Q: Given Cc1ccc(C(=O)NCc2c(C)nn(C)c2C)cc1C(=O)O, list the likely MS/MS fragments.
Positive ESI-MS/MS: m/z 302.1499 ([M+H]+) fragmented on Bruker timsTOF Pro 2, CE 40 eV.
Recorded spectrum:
111.0924 6 C6H11N2+
123.0928 100 C7H11N2+
135.0446 3 C8H7O2+
163.0395 11 C9H7O3+
Ion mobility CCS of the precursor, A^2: 179.2
